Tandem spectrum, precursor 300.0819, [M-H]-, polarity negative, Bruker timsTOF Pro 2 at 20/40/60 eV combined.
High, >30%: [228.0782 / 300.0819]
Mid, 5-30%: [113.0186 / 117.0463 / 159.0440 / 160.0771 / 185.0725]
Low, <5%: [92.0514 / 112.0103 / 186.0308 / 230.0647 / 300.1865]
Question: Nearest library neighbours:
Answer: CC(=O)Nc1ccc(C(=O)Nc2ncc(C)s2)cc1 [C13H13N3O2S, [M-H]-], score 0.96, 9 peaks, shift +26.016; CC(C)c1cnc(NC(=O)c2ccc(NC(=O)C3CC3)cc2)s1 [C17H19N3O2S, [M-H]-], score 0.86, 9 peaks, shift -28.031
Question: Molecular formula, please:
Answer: C15H15N3O2S
Question: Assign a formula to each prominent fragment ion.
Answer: 185.0725 C11H9N2O-, 160.0771 C10H10NO-, 159.0440 C10H7O2-, 117.0463 C7H5N2-, 113.0186 C4H5N2S-
Question: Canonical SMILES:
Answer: Cc1cnc(NC(=O)c2ccc(NC(=O)C3CC3)cc2)s1
